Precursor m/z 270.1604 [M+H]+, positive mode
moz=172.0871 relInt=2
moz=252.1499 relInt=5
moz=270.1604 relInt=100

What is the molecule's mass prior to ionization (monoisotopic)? 269.1528
Empirical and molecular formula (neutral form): C16H19N3O
Precursor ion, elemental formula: C16H20N3O+
Annotate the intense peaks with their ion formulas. 252.1499 C16H18N3+
Structure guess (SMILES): OC1CCCCC1Nc1ccnc(-c2ccccc2)n1
MS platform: Orbitrap ID-X
Which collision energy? 20% (normalized)
